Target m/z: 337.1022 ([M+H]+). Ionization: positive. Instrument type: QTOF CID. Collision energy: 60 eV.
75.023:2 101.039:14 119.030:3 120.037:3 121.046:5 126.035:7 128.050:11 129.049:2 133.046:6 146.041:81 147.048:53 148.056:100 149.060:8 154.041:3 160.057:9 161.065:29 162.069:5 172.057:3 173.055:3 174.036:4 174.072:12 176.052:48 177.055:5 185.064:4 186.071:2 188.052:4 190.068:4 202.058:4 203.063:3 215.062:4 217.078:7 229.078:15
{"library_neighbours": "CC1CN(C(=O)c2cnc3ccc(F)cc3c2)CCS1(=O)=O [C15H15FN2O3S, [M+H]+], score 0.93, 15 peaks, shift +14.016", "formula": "C16H17FN2O3S", "fragments": "229.078 C13H10FN2O+; 217.078 C12H10FN2O+; 148.056 C9H7FN+; 147.048 C6H11O2S+; 146.041 C9H5FN+", "smiles": "c12ccc(F)cc1cc(C(=O)N1CCS(=O)(=O)C(C)(C)C1)cn2"}
